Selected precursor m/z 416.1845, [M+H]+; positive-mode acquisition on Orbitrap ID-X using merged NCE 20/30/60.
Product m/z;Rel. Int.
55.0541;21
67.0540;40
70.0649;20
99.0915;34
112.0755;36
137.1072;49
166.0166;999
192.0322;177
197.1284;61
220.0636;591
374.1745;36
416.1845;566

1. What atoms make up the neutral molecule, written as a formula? C21H26ClN5O2
2. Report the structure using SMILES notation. CC(=O)N1CCN(CC#CCOC2CCN(c3ncc(C#N)cc3Cl)CC2)CC1
